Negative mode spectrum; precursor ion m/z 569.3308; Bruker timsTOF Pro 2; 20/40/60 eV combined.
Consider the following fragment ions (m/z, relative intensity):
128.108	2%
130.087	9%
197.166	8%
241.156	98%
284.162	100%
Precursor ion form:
[2M-H]-
Anyone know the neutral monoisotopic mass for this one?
285.1689
Molecular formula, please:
C13H23N3O4
Product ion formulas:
284.162 C13H22N3O4-; 241.156 C12H21N2O3-; 130.087 C6H12NO2-
Rings/DBs:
4
Tentative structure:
CC(C)CC(NC(=O)C1CCCN(C(N)=O)C1)C(=O)O
